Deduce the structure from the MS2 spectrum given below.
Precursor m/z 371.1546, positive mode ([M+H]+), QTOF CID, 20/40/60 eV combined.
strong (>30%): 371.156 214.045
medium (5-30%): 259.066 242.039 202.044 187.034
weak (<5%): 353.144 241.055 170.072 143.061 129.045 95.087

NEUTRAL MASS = 370.1463
PRECURSOR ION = C19H23N4O2S+
FORMULA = C19H22N4O2S
RDBE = 11
GROUPS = amide; alcohol; benzene ring; imidazole; thiazole
NAME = N-[2-(hydroxymethyl)cyclohexyl]-2-[2-(1,3-thiazol-4-yl)-1H-1,3-benzodiazol-1-yl]acetamide
SMILES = N(C(=O)Cn1c(-c2cscn2)nc2ccccc21)C1CCCCC1CO
